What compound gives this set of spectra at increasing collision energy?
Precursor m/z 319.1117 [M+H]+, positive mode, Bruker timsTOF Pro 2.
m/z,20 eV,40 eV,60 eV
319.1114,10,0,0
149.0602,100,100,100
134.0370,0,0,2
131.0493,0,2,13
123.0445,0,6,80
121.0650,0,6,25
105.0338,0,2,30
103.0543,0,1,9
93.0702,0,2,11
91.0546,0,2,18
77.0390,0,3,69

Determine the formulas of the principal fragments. 149.0602 C9H9O2+; 131.0493 C9H7O+; 123.0445 C7H7O2+; 121.0650 C8H9O+; 105.0338 C7H5O+; 93.0702 C7H9+; 91.0546 C7H7+; 77.0390 C6H5+. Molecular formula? C16H18N2O3S. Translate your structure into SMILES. c1csc(C2CN(Cc3ccc4c(c3)OCCO4)CCO2)n1.
